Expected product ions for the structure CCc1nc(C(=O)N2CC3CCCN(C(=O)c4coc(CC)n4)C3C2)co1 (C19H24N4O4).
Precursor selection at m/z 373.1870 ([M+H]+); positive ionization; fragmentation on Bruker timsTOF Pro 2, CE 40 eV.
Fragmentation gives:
#1 {373.188, 3}
#2 {276.135, 2}
#3 {233.129, 8}
#4 {232.146, 5}
#5 {221.129, 3}
#6 {153.066, 6}
#7 {142.050, 4}
#8 {124.040, 100}
#9 {110.097, 4}
#10 {96.045, 10}
Collision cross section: 191.0
